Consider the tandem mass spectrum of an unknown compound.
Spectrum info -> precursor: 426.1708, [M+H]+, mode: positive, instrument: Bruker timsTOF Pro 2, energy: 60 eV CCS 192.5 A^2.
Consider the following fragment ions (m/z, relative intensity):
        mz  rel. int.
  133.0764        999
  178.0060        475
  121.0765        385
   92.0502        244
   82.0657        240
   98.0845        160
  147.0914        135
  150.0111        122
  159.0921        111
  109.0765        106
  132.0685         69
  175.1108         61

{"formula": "C22H24ClN5O2", "smiles": "Cc1onc(-c2ccccc2Cl)c1C(=O)NCc1cccnc1N1CCN(C)CC1"}
